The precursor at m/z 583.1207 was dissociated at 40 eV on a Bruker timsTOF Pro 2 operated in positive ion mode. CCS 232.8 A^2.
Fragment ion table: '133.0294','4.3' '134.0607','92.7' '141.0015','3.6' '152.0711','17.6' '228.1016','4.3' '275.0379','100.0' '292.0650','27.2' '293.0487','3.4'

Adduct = [2M+H]+
Formula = C14H13NO4S
Groups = amide; sulfone; phenol; benzene ring
Smiles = Oc1ccc(S(=O)(=O)Cc2cccc(C(N)=O)c2)cc1
